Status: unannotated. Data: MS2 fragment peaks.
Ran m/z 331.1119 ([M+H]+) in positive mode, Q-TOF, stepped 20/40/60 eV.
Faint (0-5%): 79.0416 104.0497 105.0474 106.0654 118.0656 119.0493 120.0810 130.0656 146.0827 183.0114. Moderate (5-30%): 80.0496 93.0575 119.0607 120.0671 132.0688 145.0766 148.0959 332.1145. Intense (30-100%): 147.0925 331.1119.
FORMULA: C17H18N2O3S
SMILES: O=S(=O)(c1ccc2c(c1)CCO2)N1CCCC1c1ccncc1
